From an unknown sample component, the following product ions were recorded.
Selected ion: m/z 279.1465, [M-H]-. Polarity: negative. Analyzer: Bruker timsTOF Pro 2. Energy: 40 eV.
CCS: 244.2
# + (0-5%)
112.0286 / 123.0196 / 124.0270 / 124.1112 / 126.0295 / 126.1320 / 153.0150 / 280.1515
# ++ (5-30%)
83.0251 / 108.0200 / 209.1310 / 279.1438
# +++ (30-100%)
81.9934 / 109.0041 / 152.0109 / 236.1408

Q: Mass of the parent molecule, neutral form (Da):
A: 280.1535
Q: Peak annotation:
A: 236.1408 C12H18N3O2-; 152.0109 C5H2N3O3-; 109.0041 C4HN2O2-
Q: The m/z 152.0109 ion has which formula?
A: C5H2N3O3-
Q: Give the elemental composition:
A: C13H20N4O3
Q: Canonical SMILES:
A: C(=O)(c1[nH]c(=O)[nH]c(=O)c1N)N1CCC(C(C)C)CC1
